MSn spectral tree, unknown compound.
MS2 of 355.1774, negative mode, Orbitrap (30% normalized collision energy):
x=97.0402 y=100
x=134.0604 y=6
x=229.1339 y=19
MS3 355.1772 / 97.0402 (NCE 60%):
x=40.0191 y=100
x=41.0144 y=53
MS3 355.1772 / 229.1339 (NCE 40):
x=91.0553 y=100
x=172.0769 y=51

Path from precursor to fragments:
C19H23N4O3-, minus C15H18N2O2 gives C4H5N2O-
C19H23N4O3-, minus C5H6N2O2 gives C14H17N2O-
1. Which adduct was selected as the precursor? [M-H]-
2. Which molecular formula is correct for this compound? C19H24N4O3
3. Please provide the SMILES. Cc1cc(NC(=O)CN2CCC(NC(=O)c3ccccc3C)CC2)no1
